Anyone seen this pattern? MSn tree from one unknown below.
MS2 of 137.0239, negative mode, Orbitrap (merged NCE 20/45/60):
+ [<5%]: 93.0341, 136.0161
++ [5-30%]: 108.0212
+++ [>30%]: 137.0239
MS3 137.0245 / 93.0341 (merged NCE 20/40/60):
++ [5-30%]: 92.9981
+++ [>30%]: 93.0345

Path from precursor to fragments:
C7H5O3-, minus CO2 gives C6H5O-
1. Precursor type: [M-H]-
2. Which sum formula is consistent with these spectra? C7H6O3
3. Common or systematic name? 3,4-Dihydroxybenzaldehyde
4. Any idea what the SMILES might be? O=Cc1ccc(O)c(O)c1
5. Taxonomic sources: Salvia miltiorrhiza, Phellinus linteus, Actaea racemosa and others
